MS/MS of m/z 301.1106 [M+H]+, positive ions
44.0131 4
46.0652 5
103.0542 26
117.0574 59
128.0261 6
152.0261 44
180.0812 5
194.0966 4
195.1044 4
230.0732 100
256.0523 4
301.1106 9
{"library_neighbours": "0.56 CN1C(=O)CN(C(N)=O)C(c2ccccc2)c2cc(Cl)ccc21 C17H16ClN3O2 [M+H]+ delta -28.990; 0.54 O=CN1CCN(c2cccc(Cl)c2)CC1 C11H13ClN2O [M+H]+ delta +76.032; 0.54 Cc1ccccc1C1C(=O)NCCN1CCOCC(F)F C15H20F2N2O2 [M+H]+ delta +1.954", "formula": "C17H17ClN2O", "fragments": "230.0732 C14H13ClN+; 152.0261 C8H7ClN+; 128.0261 C6H7ClN+; 117.0574 C8H7N+; 103.0542 C8H7+", "class": "Organoheterocyclic compounds / Benzoxazines", "smiles": "c1(Cl)ccc2c(c1)C(C)(c1ccccc1)OC(=NCC)N2", "instrument": "Orbitrap ID-X", "collision_energy": "NCE 20/30/60 merged"}
